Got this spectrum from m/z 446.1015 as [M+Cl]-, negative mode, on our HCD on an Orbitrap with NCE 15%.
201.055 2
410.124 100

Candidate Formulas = C22H21NO7 (+0.7 ppm), C16H22F4N3O3P (-3.4 ppm), C16H30NO5PS2 (+4.4 ppm), C11H28F2N5O3PS2 (-4.4 ppm); 86 CHNOPSFCl formulas within 5 ppm
Formula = C22H21NO7
Fragments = 410.124 C22H20NO7-
Neutral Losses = ClH (hydrogen chloride) to 410.124
Rdbe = 13
Smiles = COc1cc(NC(=O)c2cc(=O)c(OCc3ccccc3)co2)cc(OC)c1OC
